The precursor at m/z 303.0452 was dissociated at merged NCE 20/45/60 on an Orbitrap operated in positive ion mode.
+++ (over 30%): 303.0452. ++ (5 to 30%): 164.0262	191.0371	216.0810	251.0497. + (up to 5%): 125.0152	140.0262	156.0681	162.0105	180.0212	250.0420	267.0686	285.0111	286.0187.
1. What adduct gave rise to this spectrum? [M+H]+
2. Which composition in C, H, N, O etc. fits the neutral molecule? C16H12Cl2N2
3. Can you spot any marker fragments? 125.0152 = chlorobenzyl
4. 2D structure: Nc1nc2cc(Cl)ccc2cc1Cc1ccc(Cl)cc1
